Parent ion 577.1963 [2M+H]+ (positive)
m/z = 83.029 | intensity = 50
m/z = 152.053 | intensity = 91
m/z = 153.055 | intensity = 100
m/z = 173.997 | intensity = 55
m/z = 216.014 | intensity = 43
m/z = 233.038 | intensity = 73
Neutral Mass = 288.0944
Formula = C12H17FN2O3S
Fragments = 233.038 C11H9N2O2S+
Rdbe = 5
Smiles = CC(=O)Nc1ccc(F)c(S(=O)(=O)NC(C)(C)C)c1
Instrument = Bruker timsTOF Pro 2
Collision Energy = 60 eV
Ccs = 218.8
